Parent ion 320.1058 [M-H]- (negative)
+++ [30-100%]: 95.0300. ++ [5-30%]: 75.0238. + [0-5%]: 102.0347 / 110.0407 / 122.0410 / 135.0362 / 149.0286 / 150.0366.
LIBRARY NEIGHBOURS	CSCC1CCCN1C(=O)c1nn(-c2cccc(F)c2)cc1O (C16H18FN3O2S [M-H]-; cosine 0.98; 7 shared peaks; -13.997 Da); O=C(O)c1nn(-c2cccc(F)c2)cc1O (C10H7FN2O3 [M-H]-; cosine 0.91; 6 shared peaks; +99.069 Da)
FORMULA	C15H16FN3O4
FRAGMENTS	95.0300 C6H4F-; 75.0238 C6H3-
SMILES	O=C(c1nn(-c2cccc(F)c2)cc1O)N1CC(O)CC1CO
INSTRUMENT	Bruker timsTOF Pro 2
COLLISION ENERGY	60 eV
CCS	174.6
